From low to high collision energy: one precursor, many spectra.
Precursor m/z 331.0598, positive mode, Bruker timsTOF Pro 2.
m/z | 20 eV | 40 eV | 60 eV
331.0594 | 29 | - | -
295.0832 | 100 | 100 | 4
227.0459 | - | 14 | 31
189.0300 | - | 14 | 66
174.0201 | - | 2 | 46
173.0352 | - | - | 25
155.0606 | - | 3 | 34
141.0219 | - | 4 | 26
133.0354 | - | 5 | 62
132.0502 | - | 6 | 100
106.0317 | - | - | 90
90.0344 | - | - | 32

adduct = [M+H]+
formula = C15H11ClN4O3
smiles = Cn1cnc(C=C(Cl)c2nc3cc(C(=O)O)ccc3c(=O)[nH]2)c1
